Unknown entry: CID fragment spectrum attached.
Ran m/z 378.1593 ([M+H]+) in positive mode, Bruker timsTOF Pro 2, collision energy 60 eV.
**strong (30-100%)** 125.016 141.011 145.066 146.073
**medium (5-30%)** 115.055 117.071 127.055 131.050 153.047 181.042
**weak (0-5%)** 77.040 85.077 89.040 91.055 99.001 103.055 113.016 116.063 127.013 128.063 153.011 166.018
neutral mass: 377.1506
precursor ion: C19H25ClN3O3+
fragments: 181.042 C10H10ClO+; 145.066 C10H9O+; 141.011 C7H6ClO+; 131.050 C9H7O+; 127.055 C10H7+; 125.016 C7H6Cl+; 117.071 C9H9+; 115.055 C9H7+
diagnostic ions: 125.016 = chlorobenzyl, 91.055 = benzyl/tropylium
formula: C19H24ClN3O3
rdbe: 9
groups: amide; benzene ring; aryl chloride
smiles: CCCc1noc(CCCC(=O)NC2CCCOc3cc(Cl)ccc32)n1
name: N-(8-chloro-2,3,4,5-tetrahydro-1-benzoxepin-5-yl)-4-(3-propyl-1,2,4-oxadiazol-5-yl)butanamide
